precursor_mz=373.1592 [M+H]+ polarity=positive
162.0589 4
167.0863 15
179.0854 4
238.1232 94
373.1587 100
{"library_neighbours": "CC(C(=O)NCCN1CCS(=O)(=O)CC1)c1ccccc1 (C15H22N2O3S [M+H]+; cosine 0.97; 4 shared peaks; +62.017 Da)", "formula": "C20H24N2O3S", "smiles": "O=C(NCCN1CCS(=O)(=O)CC1)C(c1ccccc1)c1ccccc1", "instrument": "Bruker timsTOF Pro 2", "collision_energy": "20 eV", "ccs": "192.3"}
